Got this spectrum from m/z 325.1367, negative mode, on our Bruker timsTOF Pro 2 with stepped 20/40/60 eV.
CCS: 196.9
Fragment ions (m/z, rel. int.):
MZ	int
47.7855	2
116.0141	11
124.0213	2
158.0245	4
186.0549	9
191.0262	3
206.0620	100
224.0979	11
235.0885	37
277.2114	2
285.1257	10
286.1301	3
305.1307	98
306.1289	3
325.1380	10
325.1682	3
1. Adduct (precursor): [M-H]-
2. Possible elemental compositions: C16H20F2N2O3 (-0.7 ppm), C17H24FO3P (-2.2 ppm), C9H17F3N8O2 (+4.0 ppm); 44 CHNOPSFCl formulas within 10 ppm
3. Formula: C16H20F2N2O3
4. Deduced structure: N(C(=O)C1CCCO1)c1c(F)cc(C(=O)NCC(C)C)cc1F
